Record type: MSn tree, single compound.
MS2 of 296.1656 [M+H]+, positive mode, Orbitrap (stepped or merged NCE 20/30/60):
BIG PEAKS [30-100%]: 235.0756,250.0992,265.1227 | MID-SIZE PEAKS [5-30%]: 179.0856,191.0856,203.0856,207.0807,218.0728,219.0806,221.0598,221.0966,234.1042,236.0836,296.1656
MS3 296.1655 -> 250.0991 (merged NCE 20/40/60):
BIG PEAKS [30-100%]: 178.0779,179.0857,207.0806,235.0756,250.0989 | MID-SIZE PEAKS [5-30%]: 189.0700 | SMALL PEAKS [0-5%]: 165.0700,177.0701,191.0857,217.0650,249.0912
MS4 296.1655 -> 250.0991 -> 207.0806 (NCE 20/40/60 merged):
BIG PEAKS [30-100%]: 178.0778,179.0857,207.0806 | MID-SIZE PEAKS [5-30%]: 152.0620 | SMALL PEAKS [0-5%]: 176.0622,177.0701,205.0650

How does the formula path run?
C19H22NO2+ -(C2H8N)-> C17H14O2+ -(C2H3O)-> C15H11O+
1. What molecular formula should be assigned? C19H21NO2
2. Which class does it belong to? Alkaloids and derivatives / Aporphines
3. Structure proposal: COc1cc2c3c(c1OC)-c1ccccc1CC3N(C)CC2
4. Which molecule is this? Nuciferine
